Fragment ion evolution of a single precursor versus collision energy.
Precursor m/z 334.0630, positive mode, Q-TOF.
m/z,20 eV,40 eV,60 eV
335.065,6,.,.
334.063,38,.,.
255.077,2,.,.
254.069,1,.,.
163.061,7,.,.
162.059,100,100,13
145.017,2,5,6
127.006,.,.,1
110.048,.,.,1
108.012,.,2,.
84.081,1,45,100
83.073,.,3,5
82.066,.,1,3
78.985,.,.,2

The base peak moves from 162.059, C6H12NO2S+, at the lowest energy to 84.081, C5H10N+, at the highest.
{"adduct": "[M+H]+", "fragments": "162.059 C6H12NO2S+; 84.081 C5H10N+", "formula": "C12H16ClN3O4S", "smiles": "CS(=O)(=O)N1CCCCC1C(=O)Nc1ncc(Cl)cc1O"}
